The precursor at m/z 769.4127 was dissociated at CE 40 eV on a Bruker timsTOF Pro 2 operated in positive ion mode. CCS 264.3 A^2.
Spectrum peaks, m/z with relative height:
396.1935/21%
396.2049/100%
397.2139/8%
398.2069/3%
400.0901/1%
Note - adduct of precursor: [2M+Na]+
Enter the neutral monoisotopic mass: 373.2114
Composition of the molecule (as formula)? C19H27N5O3
